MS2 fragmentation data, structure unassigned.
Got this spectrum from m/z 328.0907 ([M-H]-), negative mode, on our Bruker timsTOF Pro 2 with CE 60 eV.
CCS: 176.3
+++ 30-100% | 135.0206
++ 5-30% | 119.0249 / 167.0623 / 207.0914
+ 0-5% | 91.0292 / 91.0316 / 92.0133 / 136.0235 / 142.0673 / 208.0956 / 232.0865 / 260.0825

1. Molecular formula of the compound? C17H13F2N3O2
2. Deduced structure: Cc1ccc2cc(C(=O)Nc3ncccc3OC(F)F)ccc2n1
3. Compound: N-[3-(difluoromethoxy)pyridin-2-yl]-2-methylquinoline-6-carboxamide
